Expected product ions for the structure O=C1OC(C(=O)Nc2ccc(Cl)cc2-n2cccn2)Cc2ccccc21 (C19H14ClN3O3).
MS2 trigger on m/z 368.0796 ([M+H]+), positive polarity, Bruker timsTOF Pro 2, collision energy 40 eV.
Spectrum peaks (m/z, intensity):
(77.039 3)[C6H5+] (91.055 23)[C7H7+] (103.055 18)[C8H7+] (119.050 88)[C8H7O+] (131.050 100)[C9H7O+] (133.029 16)[C8H5O2+] (147.044 4)[C9H7O2+] (149.060 3)[C9H9O2+] (159.080 4) (185.058 2) (192.033 60)[C9H7ClN3+] (194.049 12)[C9H9ClN3+] (220.028 16)[C10H7ClN3O+] (286.096 9)[C18H12N3O+] (308.060 9)[C17H11ClN3O+] (322.075 5)[C18H13ClN3O+]
